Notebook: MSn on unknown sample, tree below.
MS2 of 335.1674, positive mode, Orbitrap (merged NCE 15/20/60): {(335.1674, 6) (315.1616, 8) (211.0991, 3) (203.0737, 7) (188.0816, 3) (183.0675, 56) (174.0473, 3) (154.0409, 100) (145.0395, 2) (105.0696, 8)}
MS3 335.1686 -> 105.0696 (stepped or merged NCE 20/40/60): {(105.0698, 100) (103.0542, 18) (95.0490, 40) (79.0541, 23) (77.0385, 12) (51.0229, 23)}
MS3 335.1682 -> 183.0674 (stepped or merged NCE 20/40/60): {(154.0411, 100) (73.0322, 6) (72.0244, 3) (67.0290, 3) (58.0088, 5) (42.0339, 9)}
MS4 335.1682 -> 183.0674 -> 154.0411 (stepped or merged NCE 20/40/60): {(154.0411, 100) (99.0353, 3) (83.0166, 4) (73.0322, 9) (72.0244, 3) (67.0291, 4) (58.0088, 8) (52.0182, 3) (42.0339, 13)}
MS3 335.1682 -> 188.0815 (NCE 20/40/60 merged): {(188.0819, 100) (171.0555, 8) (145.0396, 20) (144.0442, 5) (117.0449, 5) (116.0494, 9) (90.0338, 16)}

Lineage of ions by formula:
C17H21F2N4O+ -(C10H13F)-> C7H8FN4O+ -(CH3N)-> C6H5FN3O+
C17H21F2N4O+ -(C7H11F2N)-> C10H10N3O+
- By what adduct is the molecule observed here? [M+H]+
- Neutral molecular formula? C17H20F2N4O
- Structure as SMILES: Cn1ncc(NC(=O)N2CC(C)(C)C2c2ccccc2)c1C(F)F
